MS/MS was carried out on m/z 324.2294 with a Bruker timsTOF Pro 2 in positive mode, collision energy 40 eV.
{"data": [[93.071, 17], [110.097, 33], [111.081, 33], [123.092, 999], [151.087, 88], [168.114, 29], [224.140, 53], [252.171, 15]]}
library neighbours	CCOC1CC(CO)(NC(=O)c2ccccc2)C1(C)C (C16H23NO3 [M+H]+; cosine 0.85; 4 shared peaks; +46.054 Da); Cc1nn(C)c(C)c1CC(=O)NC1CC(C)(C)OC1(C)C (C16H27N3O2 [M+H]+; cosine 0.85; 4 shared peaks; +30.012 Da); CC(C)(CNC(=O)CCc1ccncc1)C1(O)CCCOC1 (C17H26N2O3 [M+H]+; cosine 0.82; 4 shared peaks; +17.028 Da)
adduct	[M+H]+
neutral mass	323.2209
formula	C17H29N3O3
precursor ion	C17H30N3O3+
smiles	CCOC1CC(O)(CNC(=O)Cc2c(C)nn(C)c2C)C1(C)C
